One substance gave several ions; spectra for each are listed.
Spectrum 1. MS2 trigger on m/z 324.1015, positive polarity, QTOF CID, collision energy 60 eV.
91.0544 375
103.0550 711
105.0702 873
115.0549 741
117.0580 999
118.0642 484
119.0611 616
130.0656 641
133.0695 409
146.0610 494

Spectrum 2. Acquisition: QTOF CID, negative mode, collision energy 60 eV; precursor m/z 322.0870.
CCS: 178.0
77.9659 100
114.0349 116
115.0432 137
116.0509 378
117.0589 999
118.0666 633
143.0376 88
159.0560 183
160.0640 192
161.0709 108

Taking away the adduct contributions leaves 323.0942 from 324.1015 as [M+H]+, 323.0943 from 322.0870 as [M-H]-.
{"formula": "C14H17N3O4S", "fragments": "from the [M+H]+ precursor, 130.0656 C9H8N+; 117.0580 C8H7N+; 115.0549 C9H7+; 105.0702 C8H9+; 103.0550 C8H7+", "smiles": "O=C1CC(c2ccc(NS(=O)(=O)N3CCC3)cc2)CC(=O)N1", "name": "N-[4-(2,6-dioxopiperidin-4-yl)phenyl]azetidine-1-sulfonamide"}
